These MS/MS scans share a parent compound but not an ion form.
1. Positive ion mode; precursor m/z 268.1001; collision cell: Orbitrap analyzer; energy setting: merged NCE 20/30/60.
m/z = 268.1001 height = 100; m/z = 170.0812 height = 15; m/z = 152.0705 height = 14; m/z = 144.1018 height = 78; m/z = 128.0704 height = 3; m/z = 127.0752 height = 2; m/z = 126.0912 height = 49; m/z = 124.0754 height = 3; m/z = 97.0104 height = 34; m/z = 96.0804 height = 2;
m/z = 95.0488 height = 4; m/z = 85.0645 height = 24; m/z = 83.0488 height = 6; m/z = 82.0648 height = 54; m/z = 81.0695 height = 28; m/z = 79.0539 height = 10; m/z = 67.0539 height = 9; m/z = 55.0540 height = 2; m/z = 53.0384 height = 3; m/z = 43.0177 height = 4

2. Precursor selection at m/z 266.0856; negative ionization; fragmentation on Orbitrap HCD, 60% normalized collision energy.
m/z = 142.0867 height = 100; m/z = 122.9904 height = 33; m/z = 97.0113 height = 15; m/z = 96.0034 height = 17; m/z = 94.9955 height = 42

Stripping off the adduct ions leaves 267.0928 from 268.1001 as [M+H]+, 267.0929 from 266.0856 as [M-H]-.
{"formula": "C13H17NO3S", "fragments": "from the [M+H]+ precursor, 144.1018 C7H14NO2+; 126.0912 C7H12NO+; 97.0104 C5H5S+; 82.0648 C5H8N+; 81.0695 C6H9+", "smiles": "s1cccc1CC(=O)N1CCC(CC(=O)O)CC1"}
